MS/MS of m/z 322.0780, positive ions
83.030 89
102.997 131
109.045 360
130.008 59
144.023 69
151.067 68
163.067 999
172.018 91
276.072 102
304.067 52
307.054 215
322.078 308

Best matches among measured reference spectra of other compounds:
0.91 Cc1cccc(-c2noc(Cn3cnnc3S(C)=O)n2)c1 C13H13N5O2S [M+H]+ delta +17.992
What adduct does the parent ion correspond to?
[M+H]+
State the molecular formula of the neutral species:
C13H12FN5O2S
Functional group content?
benzene ring, aryl fluoride
Translate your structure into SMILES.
Cc1ccc(-c2noc(Cn3cnnc3S(C)=O)n2)cc1F
Instrument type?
Bruker timsTOF Pro 2
CE:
20/40/60 eV combined
Collision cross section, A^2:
181.8
